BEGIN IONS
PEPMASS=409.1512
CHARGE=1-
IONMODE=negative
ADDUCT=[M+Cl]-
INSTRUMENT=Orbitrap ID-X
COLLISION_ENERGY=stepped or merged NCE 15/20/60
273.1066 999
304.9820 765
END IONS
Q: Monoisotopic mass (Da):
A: 374.1817
Q: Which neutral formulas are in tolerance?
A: C18H25F3N2O3 (+0.2 ppm), C12H26F3N6O2P (+2.9 ppm), C13H29ClF2N6S (-3.5 ppm), C14H27N6O4P (-3.6 ppm), C13H28F2N4O4S (+5.0 ppm); 38 CHNOPSFCl formulas within 5 ppm
Q: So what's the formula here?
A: C18H25F3N2O3
Q: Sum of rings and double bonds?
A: 6
Q: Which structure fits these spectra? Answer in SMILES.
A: CC(O)CN1CCN(C(=O)C(C)(O)c2ccccc2C(F)(F)F)CC1C
